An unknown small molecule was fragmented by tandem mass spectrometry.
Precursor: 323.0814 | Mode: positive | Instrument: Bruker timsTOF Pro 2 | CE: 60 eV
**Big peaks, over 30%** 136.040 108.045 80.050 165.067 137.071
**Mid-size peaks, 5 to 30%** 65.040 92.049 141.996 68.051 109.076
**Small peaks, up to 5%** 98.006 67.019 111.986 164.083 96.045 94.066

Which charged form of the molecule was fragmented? [M+H]+. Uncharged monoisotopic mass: 322.0736. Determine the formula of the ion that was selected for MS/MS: C13H15N4O4S+. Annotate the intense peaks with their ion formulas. 165.067 C8H9N2O2+; 141.996 C5H4NO2S+; 137.071 C7H9N2O+; 136.040 C7H6NO2+; 108.045 C6H6NO+. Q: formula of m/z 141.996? C5H4NO2S+. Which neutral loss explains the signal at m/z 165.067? C5H6N2O2S. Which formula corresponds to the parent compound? C13H14N4O4S. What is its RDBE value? 9. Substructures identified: carboxylic acid, amide, thiazole. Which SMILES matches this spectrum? Cc1nn(C)c(=O)c(C(=O)NCc2nc(C(=O)O)cs2)c1C.
